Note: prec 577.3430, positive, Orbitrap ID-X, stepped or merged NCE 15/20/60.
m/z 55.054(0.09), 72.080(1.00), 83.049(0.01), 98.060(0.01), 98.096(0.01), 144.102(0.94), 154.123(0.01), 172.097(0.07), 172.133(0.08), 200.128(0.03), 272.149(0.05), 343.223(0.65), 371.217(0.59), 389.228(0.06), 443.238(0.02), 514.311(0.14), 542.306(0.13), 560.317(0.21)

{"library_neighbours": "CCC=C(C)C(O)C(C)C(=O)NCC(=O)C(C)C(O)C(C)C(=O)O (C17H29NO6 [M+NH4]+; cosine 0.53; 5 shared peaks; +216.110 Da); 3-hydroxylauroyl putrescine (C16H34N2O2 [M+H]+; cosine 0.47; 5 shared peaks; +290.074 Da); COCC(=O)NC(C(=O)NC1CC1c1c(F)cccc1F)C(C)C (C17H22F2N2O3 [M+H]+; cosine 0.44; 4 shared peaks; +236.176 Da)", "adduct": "[M+NH4]+", "neutral_mass": "559.3105", "formula": "C26H45N3O10", "fragments": "560.317 C26H46N3O10+, 371.217 C18H31N2O6+, 343.223 C17H31N2O5+, 144.102 C7H14NO2+, 72.080 C4H10N+", "diagnostic_ions": "72.080 = valine immonium", "smiles": "CC(O)C(=O)NC(C(=O)OC(C(=O)NC(C(=O)OC(C)C(=O)NC(C(=O)O)C(C)C)C(C)C)C(C)C)C(C)C"}
